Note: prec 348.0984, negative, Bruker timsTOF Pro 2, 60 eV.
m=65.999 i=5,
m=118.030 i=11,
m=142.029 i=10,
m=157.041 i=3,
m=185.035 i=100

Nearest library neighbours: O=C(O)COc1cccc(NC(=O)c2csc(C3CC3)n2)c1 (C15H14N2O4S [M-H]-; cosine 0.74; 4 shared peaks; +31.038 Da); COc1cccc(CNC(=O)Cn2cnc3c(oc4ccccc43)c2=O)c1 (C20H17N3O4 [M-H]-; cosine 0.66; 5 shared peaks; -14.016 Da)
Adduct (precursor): [M-H]-
Based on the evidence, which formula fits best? C19H15N3O4
Best-matching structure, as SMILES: O=C(Cn1cnc2c(oc3ccccc32)c1=O)NOCc1ccccc1
